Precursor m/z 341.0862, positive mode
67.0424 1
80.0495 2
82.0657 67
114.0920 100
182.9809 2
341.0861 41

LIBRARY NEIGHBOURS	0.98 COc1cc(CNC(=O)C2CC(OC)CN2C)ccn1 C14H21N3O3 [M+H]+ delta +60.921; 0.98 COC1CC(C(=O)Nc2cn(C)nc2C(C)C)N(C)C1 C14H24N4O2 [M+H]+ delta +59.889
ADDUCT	[M+H]+
FORMULA	C15H21BrN2O2
PRECURSOR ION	C15H22BrN2O2+
SMILES	COC1CC(C(=O)NCc2cccc(C)c2Br)N(C)C1
NAME	(2S,4S)-N-[(2-bromo-3-methylphenyl)methyl]-4-methoxy-1-methylpyrrolidine-2-carboxamide
INSTRUMENT	Bruker timsTOF Pro 2
COLLISION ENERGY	20/40/60 eV combined
CCS	168.3
